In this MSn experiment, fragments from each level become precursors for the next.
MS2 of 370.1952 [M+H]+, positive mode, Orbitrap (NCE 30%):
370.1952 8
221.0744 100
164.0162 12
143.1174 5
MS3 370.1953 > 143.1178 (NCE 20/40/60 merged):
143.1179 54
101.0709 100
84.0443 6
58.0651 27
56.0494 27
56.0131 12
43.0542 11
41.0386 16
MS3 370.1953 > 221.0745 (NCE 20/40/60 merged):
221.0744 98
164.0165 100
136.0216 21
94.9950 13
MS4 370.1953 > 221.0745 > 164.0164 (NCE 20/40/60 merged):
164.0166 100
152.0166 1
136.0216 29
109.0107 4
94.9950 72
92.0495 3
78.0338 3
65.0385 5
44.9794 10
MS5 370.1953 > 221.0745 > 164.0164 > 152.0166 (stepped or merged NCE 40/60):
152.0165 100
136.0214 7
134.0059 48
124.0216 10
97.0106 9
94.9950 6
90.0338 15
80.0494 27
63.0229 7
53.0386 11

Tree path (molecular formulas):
C21H28N3OS+ -(C14H13NS)-> C7H15N2O+
C21H28N3OS+ -(C10H15N)-> C11H13N2OS+ -(C3H7N)-> C8H6NOS+ -(C)-> C7H6NOS+
1. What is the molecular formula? C21H27N3OS
2. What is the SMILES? c1cccc(CN(CCCNC(=O)c2cc3sccc3n2C)C(C)C)c1
